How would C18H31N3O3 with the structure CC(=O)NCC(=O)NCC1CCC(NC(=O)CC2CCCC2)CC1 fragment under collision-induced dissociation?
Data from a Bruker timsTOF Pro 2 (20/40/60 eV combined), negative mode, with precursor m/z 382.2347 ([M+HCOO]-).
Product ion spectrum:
- [336.230, 100%]
- [294.219, 38%]
- [167.118, 8%]
- [126.093, 24%]
- [73.040, 2%]
Ion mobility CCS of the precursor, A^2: 198.1
